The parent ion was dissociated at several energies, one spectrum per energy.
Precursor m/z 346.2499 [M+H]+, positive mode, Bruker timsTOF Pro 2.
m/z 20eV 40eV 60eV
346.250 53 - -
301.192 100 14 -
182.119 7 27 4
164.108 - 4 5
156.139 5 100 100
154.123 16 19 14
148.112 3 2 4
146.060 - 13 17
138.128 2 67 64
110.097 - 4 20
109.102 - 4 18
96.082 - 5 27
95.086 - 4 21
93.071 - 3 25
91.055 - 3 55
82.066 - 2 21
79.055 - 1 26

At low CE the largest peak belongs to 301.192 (C18H25N2O2+); by high CE, 156.139 (C9H18NO+) is largest.
{"fragments": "301.192 C18H25N2O2+; 182.119 C10H16NO2+; 156.139 C9H18NO+; 154.123 C9H16NO+; 146.060 C9H8NO+; 138.128 C9H16N+; 110.097 C7H12N+; 109.102 C8H13+", "formula": "C20H31N3O2", "smiles": "C1(C2CCN(C(=O)NCc3ccc(CN(C)C)cc3)CC2)CCCO1"}
